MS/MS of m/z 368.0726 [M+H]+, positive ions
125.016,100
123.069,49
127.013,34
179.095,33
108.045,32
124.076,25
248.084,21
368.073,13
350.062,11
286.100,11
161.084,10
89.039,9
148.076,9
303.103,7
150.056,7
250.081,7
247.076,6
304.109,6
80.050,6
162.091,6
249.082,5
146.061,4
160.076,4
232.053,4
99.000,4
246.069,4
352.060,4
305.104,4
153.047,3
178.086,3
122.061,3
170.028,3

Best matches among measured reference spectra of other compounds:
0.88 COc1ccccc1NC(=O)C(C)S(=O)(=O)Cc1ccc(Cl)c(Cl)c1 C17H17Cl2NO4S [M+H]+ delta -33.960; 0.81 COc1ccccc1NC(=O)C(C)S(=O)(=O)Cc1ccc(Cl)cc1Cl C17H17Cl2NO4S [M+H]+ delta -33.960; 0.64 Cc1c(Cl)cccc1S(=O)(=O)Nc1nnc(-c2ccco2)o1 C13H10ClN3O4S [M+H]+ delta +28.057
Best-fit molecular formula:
C17H18ClNO4S
What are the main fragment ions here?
350.062 C17H17ClNO3S+, 179.095 C10H13NO2+, 161.084 C10H11NO+, 125.016 C7H6Cl+, 124.076 C7H10NO+, 123.069 C7H9NO+, 108.045 C6H6NO+, 89.039 C7H5+
Losses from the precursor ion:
H2O (water) to 350.062
Predicted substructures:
amide, sulfone, methoxy, benzene ring, aryl chloride
Which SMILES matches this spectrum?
O=S(=O)(Cc1cccc(Cl)c1)C(C)C(=O)Nc1ccccc1OC
Instrument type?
Bruker timsTOF Pro 2
Which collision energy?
20/40/60 eV combined
Collision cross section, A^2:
172.1
